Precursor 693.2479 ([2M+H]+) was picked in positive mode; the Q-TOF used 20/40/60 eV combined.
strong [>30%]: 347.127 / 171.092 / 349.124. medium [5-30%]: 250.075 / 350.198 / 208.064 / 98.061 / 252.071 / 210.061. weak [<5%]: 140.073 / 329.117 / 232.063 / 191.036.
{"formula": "C17H19ClN4O2", "fragments": "347.127 C17H20ClN4O2+, 250.075 C12H13ClN3O+, 208.064 C10H11ClN3+", "smiles": "c1(C)c(NC(=O)CC2CCCC(=O)N2)cnn1-c1cccc(Cl)c1", "name": "N-[1-(3-chlorophenyl)-5-methyl-1H-pyrazol-4-yl]-2-(6-oxopiperidin-2-yl)acetamide"}
